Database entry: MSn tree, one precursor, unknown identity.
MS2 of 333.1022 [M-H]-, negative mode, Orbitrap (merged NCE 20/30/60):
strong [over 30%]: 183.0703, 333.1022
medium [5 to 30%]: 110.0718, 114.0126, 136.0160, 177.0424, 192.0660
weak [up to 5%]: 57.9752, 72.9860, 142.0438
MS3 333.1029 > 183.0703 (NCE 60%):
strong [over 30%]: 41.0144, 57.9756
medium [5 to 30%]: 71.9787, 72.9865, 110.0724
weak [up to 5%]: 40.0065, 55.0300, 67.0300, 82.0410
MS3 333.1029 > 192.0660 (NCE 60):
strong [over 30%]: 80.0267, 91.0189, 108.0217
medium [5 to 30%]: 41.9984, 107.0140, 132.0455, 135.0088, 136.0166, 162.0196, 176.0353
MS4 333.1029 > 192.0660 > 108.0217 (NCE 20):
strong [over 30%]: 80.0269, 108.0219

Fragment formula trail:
C15H17N4O3S- -(C8H6O3)-> C7H11N4S-
C15H17N4O3S- -(C5H7N3S)-> C10H10NO3- -(C4H6NO)-> C6H4O2-
Anyone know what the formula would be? C15H18N4O3S
Which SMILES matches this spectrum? O(C)c1ccc(C(=O)N2CCN(c3nnc(C)s3)CC2)c(O)c1
